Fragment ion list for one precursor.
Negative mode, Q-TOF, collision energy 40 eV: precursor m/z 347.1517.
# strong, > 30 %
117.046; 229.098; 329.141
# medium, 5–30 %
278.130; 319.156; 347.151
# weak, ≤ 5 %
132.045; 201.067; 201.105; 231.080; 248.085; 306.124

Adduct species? [M-H]-. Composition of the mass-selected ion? C20H19N4O2-. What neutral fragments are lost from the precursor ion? H2O (water) to 329.141. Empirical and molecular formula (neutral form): C20H20N4O2. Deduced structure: Cc1nc(C(=O)Nc2cccc(C(=O)N3CCCC3)c2C)ccc1C#N.
